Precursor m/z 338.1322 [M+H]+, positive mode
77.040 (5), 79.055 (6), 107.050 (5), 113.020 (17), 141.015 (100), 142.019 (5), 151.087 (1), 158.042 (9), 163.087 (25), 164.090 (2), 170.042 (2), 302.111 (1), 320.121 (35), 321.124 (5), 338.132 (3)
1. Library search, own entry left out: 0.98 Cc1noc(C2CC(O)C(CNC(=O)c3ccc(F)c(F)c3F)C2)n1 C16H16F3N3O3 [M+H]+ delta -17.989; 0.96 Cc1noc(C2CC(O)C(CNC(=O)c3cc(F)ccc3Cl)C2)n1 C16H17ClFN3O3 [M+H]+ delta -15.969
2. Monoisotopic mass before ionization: 337.1238
3. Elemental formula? C16H17F2N3O3
4. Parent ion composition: C16H18F2N3O3+
5. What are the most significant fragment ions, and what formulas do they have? 320.121 C16H16F2N3O2+; 158.042 C7H6F2NO+; 141.015 C7H3F2O+; 113.020 C6H3F2+
6. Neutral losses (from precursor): H2O (water) to 320.121
7. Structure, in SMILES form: Cc1noc(C2CC(O)C(CNC(=O)c3ccc(F)cc3F)C2)n1
8. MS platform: Bruker timsTOF Pro 2
9. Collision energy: stepped 20/40/60 eV
